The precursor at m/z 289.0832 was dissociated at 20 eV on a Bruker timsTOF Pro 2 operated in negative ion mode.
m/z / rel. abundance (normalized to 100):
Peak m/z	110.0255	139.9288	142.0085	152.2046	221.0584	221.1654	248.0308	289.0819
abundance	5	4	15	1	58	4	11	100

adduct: [M-H]-
neutral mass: 290.0903
candidate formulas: C14H14N2O5 (+0.7 ppm), C13H19ClO5 (-5.6 ppm), C8H19ClN2O7 (+8.3 ppm), C18H14N2S (+9.3 ppm), C10H20ClFO6 (-9.5 ppm); 45 CHNOPSFCl formulas within 10 ppm
formula: C14H14N2O5
fragments: 221.0584 C10H9N2O4-; 110.0255 C5H4NO2-
smiles: O=C(NC1COCC1NC(=O)c1ccco1)c1ccco1
